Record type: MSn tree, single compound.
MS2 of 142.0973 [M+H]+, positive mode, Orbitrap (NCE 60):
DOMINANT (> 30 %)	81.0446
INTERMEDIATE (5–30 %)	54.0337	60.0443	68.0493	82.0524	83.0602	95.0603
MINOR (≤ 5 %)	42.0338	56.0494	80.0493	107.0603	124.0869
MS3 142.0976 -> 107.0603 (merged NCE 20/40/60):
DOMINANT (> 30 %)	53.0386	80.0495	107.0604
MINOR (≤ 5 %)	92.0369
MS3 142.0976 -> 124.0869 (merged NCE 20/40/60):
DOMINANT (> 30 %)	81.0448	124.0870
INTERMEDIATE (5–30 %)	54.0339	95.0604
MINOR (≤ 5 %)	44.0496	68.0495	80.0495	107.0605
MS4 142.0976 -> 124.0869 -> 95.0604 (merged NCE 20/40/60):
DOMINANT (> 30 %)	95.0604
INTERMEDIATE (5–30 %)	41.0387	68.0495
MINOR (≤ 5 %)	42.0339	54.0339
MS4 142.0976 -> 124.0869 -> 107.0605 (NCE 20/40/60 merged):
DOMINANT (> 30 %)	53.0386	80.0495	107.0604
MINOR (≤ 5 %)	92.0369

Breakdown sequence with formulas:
C6H12N3O+ -(H5NO)-> C6H7N2+
C6H12N3O+ -(H2O)-> C6H10N3+ -(CH3N)-> C5H7N2+
C6H12N3O+ -(H2O)-> C6H10N3+ -(H3N)-> C6H7N2+
{"formula": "C6H11N3O", "class": "Amines", "smiles": "NC(CO)Cc1cnc[nH]1", "name": "L-histidinol", "reported_from": "Escherichia coli, Phaseolus vulgaris"}
